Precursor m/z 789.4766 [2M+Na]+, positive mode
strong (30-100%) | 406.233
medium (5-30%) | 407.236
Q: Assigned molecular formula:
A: C20H29N7O
Q: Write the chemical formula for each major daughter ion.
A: 406.233 C20H29N7NaO+
Q: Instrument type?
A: Bruker timsTOF Pro 2
Q: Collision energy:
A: 40 eV
Q: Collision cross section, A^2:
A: 270.4
